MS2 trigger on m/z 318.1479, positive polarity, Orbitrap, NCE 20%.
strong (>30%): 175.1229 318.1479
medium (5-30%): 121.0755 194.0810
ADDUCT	[M+H]+
CANDIDATE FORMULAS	C13H23N3O4S (-1.0 ppm), C13H20F5NO2 (-2.5 ppm), C21H19NO2 (-3.0 ppm); 20 CHNOPSFCl formulas within 5 ppm
FORMULA	C21H19NO2
